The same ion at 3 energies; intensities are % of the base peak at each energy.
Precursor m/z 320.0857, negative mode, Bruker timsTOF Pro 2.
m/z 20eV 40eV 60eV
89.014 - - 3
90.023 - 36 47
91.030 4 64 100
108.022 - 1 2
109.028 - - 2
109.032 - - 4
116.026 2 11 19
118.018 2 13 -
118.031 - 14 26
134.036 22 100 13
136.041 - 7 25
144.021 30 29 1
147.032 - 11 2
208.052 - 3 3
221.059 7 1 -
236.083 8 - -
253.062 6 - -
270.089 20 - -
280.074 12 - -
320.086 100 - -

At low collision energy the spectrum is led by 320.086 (C15H12F2N3O3-); at high energy, 91.030 (C5H3N2-) takes over.
What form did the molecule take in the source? [M-H]-. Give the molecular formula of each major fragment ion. 280.074 C15H10N3O3-, 270.089 C14H12N3O3-, 134.036 C6H4N3O-, 116.026 C6H2N3-, 91.030 C5H3N2-, 90.023 C5H2N2-. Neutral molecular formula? C15H13F2N3O3. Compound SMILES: O(C)c1cccc(CNC(=O)c2cc(C#N)c[nH]2)c1OC(F)F.
